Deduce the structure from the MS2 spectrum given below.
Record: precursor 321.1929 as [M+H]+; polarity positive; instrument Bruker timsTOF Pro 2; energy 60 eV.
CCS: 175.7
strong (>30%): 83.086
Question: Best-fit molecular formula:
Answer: C16H24N4O3
Question: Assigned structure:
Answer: CC(NC(=O)C1CCCCC1)C(=O)NCc1nc(C2CC2)no1
